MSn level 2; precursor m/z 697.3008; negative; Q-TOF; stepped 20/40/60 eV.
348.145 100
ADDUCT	[2M-H]-
FORMULA	C19H19N5O2
